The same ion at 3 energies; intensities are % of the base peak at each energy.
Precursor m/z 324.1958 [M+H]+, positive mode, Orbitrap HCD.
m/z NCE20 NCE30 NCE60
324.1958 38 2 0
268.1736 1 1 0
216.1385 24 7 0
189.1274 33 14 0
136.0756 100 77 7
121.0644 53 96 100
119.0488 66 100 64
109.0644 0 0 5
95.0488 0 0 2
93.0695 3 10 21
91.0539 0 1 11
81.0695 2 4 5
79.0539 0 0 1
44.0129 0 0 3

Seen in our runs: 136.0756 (C8H10NO+) tops the low-energy scan, 121.0644 (C8H9O+) tops the high-energy scan.
{"fragments": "216.1385 C14H18NO+, 189.1274 C13H17O+, 136.0756 C8H10NO+, 121.0644 C8H9O+, 119.0488 C8H7O+, 93.0695 C7H9+, 91.0539 C7H7+", "formula": "C21H25NO2", "smiles": "COc1ccc(C2(CNC(=O)c3ccc(C)cc3)CCCC2)cc1", "name": "N-((1-(4-methoxyphenyl)cyclopentyl)methyl)-4-methylbenzamide"}
